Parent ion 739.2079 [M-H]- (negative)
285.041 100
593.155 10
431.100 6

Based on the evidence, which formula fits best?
C33H40O19
Predicted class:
Phenylpropanoids and polyketides > Flavonoids
Natural-product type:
Shikimates and Phenylpropanoids; Flavonoids
Functional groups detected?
phenol, alcohol, glycoside, benzene ring
Identify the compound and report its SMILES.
OC1C(O)C(CO)OC(OC2C(Oc3cc(O)c4c(=O)c(OC5OC(C)C(O)C(O)C5O)c(-c5ccc(O)cc5)oc4c3)OC(C)C(O)C2O)C1O
Assigned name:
Grosvenorine
Producer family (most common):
Crassulaceae
Instrument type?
Orbitrap ID-X
CE:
30% (normalized)
